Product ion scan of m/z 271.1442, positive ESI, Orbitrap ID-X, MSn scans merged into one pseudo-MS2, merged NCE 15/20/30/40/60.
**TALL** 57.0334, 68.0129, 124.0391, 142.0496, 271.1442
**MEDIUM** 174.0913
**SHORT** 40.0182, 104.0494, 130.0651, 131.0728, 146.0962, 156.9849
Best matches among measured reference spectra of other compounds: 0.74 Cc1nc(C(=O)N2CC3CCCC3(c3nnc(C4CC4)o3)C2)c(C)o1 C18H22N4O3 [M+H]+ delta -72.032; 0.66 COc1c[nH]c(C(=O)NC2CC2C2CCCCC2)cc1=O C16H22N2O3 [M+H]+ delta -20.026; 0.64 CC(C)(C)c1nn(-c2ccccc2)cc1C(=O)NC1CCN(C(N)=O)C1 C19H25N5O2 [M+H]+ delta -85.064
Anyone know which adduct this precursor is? [M+H]+
Molecular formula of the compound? C16H18N2O2
